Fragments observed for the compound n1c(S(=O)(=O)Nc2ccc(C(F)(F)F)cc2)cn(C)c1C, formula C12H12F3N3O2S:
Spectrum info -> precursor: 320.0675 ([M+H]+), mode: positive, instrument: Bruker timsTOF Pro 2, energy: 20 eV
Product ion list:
97.0764:4 <C5H9N2+>
159.0231:100 <C5H7N2O2S+>
161.0196:5
300.0620:10 <C12H12F2N3O2S+>
320.0682:42 <C12H13F3N3O2S+>
CCS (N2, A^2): 168.8
